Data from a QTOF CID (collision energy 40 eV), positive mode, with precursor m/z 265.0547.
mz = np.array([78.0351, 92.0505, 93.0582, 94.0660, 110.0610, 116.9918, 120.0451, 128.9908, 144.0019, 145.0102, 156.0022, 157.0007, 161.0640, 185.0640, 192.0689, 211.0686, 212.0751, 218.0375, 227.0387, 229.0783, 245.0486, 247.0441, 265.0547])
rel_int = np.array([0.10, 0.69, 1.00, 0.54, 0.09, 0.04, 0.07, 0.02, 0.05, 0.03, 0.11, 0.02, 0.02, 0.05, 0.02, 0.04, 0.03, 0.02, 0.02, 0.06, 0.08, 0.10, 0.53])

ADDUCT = [M+H]+
NEUTRAL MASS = 264.0466
PRECURSOR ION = C13H11ClFN2O+
FRAGMENTS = 247.0441 C13H9ClFN2+; 245.0486 C13H10ClN2O+; 229.0783 C13H10FN2O+; 156.0022 C7H4ClFN+; 120.0451 C7H6NO+
NEUTRAL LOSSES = H2O (water) to 247.0441; FH (hydrogen fluoride) to 245.0486; ClH (hydrogen chloride) to 229.0783
FORMULA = C13H10ClFN2O
RDBE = 9
GROUPS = amide, benzene ring, pyridine, aryl fluoride, aryl chloride
SMILES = Cc1ccc(C(=O)Nc2cc(Cl)ccc2F)cn1
